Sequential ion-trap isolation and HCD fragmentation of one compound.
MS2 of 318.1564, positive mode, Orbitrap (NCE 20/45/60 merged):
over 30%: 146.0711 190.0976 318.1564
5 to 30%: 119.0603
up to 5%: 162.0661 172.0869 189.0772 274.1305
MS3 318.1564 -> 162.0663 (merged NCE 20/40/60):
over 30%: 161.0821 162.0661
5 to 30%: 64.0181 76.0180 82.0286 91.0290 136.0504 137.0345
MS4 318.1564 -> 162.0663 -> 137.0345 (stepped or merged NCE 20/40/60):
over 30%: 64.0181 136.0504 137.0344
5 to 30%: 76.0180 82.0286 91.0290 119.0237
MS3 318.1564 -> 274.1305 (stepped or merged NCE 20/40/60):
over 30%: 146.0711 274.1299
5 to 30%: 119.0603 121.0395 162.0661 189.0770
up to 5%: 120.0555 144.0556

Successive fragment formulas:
C15H20N5O3+ -(C2H4O)-> C13H16N5O2+
adduct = [M+H]+
formula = C15H19N5O3
smiles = CC(C)NC(=O)c1nc(-c2ccnc(N3CCOCC3)c2)no1
name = 3-[2-(MORPHOLIN-4-YL)PYRIDIN-4-YL]-N-(PROPAN-2-YL)-1,2,4-OXADIAZOLE-5-CARBOXAMIDE
